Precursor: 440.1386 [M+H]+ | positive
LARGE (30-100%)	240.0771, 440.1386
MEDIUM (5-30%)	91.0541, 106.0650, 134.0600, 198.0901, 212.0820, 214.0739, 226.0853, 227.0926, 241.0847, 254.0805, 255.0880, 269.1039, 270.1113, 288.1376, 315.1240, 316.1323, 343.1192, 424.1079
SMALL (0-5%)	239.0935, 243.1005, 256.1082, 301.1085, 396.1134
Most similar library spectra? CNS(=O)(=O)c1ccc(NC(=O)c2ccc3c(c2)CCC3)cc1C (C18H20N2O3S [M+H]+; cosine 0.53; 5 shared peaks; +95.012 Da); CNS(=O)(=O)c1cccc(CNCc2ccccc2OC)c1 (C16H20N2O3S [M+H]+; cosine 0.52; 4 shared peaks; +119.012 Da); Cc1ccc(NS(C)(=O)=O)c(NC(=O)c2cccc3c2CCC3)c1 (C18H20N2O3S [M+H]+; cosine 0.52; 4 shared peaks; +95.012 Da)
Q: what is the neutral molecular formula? C21H21N5O4S
Assign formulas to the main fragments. 424.1079 C20H18N5O4S+; 343.1192 C20H15N4O2+; 315.1240 C19H15N4O+; 255.0880 C13H11N4O2+; 240.0771 C13H10N3O2+; 212.0820 C12H10N3O+; 106.0650 C7H8N+; 91.0541 C7H7+
Characteristic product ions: 91.0541 = benzyl/tropylium
Present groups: methoxy, sulfonamide, benzene ring, imidazole
So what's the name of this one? IRAK inhibitor 3
Which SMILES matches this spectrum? COc1ccc(-c2cnc3ccc(NCc4ccc(S(N)(=O)=O)cc4)nn23)cc1OC
Instrument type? Orbitrap ID-X
Which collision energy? NCE 20/60 merged
